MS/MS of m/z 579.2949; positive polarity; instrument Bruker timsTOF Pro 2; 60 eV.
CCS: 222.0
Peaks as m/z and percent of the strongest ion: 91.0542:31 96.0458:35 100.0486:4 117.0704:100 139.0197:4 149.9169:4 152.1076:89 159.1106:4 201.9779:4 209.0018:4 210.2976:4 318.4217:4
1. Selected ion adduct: [2M+H]+
2. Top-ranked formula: C15H19N3O3
3. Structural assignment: Cc1cc(CNC(=O)NC(CO)Cc2ccccc2)on1
